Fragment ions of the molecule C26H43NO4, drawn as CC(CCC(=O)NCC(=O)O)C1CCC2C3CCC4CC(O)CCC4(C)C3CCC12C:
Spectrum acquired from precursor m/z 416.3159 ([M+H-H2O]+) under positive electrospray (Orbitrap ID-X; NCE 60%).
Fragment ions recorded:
mz,intensity,formula
81.070,100,C6H9+
76.039,98,C2H6NO2+
107.086,83,C8H11+
119.086,78,C9H11+
95.086,77,C7H11+
93.070,60,C7H9+
109.102,58,C8H13+
121.102,52,C9H13+
67.054,50,C5H7+
147.117,47,C11H15+
135.117,46,C10H15+
133.102,43,C10H13+
105.070,39,C8H9+
79.054,36,C6H7+
159.118,33,C12H15+
149.133,32,C11H17+
